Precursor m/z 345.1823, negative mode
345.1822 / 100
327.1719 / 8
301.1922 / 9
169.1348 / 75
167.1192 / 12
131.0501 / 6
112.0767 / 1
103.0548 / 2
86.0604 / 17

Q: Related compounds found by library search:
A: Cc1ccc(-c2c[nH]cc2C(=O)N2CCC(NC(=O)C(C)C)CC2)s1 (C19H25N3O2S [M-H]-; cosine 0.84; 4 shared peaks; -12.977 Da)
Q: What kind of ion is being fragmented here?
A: [M-H]-
Q: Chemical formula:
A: C19H26N2O4
Q: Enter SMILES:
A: CC(C)C(=O)NC1CCCN(C(=O)CCc2ccccc2C(=O)O)C1
Q: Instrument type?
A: Bruker timsTOF Pro 2
Q: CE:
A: stepped 20/40/60 eV
Q: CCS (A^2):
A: 182.4
